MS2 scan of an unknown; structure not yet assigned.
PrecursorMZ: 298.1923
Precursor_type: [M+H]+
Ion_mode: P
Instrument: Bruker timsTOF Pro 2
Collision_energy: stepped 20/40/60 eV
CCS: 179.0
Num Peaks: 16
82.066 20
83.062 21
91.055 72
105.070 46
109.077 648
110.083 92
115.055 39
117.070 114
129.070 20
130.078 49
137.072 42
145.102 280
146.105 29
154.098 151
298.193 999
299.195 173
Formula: C18H23N3O
Smiles: CC(C(=O)NC1c2ccccc2CCC1C)c1ccnn1C
